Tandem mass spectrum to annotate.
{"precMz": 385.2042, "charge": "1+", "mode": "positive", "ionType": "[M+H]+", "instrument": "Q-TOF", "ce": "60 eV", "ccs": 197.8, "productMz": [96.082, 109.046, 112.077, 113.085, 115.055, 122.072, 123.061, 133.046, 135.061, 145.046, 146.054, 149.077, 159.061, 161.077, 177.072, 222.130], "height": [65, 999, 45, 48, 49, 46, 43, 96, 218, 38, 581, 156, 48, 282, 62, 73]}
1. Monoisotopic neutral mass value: 384.1962
2. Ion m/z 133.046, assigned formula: C9H6F+
3. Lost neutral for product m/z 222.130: C8H9N3O
4. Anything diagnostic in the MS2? 109.046 = fluorobenzyl
5. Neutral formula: C21H25FN4O2
6. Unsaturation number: 11
7. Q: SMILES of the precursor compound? Cc1c(-c2cc(CN3CCC(CO)(Cc4ccc(F)cc4)C3)on2)cnn1C
